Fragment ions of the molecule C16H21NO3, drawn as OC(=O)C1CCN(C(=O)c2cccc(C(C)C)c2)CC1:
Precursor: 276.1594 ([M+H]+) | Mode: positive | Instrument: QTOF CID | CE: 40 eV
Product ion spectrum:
79.0543 ; intensité 3
91.0546 ; intensité 46
103.0551 ; intensité 4
104.0623 ; intensité 2
117.0703 ; intensité 8
119.0859 ; intensité 45
147.0809 ; intensité 100
Collision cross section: 168.2
